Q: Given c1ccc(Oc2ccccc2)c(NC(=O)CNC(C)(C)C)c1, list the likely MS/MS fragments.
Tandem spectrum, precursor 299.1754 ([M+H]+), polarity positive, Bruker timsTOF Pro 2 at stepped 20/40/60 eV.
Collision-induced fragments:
80.0498/7 C5H6N+;
92.0496/3 C6H6N+;
93.0575/44 C6H7N+;
108.0447/11 C6H6NO+;
186.0921/100 C12H12NO+;
243.1134/31 C14H15N2O2+;
299.1753/3 C18H23N2O2+
